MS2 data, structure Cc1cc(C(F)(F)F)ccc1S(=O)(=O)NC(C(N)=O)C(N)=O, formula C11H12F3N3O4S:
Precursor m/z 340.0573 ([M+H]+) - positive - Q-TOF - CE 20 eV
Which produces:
73.0405  9 C2H5N2O+
100.0513  19 C3H6N3O+
116.0459  7 C3H6N3O2+
117.0536  13
159.0080  3
159.0423  22 C8H6F3+
187.0376  2
187.0484  11
207.0093  36
223.0042  69 C8H6F3O2S+
225.0194  3 C8H8F3O2S+
259.0697  15
268.0256  5
278.0102  8 C10H7F3NO3S+
295.0366  70 C10H10F3N2O3S+
306.0044  5 C11H7F3NO4S+
323.0314  100 C11H10F3N2O4S+
340.0579  11 C11H13F3N3O4S+
